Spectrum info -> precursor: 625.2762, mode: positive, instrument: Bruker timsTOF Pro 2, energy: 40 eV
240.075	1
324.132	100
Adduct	[2M+Na]+
Formula	C16H19N3O3
Precursor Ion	C32H38N6NaO6+
Fragments	324.132 C16H19N3NaO3+
Name	2-(1-hydroxycyclopentyl)-N-[3-(2-oxo-2,3-dihydro-1H-imidazol-1-yl)phenyl]acetamide
Smiles	c1cn(-c2cccc(NC(=O)CC3(O)CCCC3)c2)c(=O)[nH]1
